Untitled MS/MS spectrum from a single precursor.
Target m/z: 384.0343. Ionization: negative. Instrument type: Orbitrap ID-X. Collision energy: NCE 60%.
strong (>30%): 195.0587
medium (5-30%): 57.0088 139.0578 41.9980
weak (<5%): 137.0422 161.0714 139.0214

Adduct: [M+Cl]-
Formula: C16H16ClN3O2S
Groups: amide, urea, benzene ring, thiophene, aryl chloride
Smiles: c1(Cl)cccc(NC(=O)NNC(=O)c2csc3c2CCCC3)c1
